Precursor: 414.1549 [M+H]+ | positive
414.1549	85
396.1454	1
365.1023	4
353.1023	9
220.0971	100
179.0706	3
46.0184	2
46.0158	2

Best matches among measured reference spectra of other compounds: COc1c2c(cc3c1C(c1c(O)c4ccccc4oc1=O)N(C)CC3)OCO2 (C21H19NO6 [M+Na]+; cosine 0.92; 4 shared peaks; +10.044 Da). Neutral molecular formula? C22H23NO7. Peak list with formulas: 365.1023 C21H17O6+; 353.1023 C20H17O6+; 220.0971 C12H14NO3+; 179.0706 C10H11O3+. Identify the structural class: Alkaloids and derivatives > Phthalide isoquinolines. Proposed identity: Gnoscopine. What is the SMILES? COc1ccc2c(c1OC)C(=O)OC2C1c2c(cc3c(c2OC)OCO3)CCN1C. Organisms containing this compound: Papaver somniferum, Papaver rhoeas, Papaver guerlekense, Papaver commutatum and others. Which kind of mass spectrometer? Orbitrap ID-X. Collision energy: NCE 20%.
